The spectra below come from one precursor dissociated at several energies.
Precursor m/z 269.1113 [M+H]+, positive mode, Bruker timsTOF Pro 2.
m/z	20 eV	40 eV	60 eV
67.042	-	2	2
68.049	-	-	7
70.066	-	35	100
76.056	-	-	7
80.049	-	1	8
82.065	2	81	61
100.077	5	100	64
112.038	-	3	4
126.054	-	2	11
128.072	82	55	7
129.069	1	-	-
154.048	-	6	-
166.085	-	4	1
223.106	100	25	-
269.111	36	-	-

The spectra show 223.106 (C9H14F3N2O+) as the strongest signal at low energy, with 70.066 (C4H8N+) taking its place at high energy.
formula	C10H15F3N2O3
smiles	CN(CC(F)(F)F)C(=O)CN1CCCC1C(=O)O
